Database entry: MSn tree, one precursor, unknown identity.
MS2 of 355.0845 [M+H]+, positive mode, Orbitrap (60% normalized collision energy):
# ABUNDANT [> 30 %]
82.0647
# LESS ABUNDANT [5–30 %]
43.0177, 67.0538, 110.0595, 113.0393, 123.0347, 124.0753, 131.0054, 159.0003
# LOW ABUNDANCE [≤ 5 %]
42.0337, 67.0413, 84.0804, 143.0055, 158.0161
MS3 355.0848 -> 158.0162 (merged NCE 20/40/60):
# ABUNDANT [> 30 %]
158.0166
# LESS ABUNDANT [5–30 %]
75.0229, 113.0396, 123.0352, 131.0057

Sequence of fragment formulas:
C16H17ClFN2O4+ -(C9H11NO4)-> C7H6ClFN+
1. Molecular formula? C16H16ClFN2O4
2. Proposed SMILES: Cc1noc(C)c1C(C)C(=O)NC(C(=O)O)c1ccc(Cl)c(F)c1
